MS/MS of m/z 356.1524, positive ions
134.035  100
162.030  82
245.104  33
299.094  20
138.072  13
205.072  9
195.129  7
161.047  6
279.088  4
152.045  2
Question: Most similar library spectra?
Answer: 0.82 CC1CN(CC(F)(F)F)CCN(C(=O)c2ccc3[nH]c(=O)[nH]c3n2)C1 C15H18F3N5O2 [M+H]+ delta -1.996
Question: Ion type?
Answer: [M+H]+
Question: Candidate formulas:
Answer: C18H18FN5O2 (+1.9 ppm), C13H18F5N5O (+5.6 ppm), C17H26ClN3OS (-9.5 ppm); 58 CHNOPSFCl formulas within 10 ppm
Question: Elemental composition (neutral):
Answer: C18H18FN5O2
Question: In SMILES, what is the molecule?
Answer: CC1CN(C(=O)c2ccc3[nH]c(=O)[nH]c3n2)CCN1c1ccccc1F
Question: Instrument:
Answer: Bruker timsTOF Pro 2
Question: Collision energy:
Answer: 40 eV
Question: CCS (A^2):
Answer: 187.4
